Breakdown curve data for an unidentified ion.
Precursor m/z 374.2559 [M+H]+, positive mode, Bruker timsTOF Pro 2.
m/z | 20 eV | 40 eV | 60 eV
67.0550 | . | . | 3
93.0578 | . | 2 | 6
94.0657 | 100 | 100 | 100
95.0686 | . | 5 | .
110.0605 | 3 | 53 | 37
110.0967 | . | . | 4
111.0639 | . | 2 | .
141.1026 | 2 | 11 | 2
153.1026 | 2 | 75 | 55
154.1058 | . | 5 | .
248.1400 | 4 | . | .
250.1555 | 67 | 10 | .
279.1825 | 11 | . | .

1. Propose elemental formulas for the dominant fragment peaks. 279.1825 C14H23N4O2+; 250.1555 C13H20N3O2+; 153.1026 C8H13N2O+; 141.1026 C7H13N2O+; 110.0605 C6H8NO+; 94.0657 C6H8N+
2. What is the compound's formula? C20H31N5O2
3. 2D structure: Cc1nc(CN2CCC(CNC(=O)N(C)Cc3cccn3C)CC2)oc1C
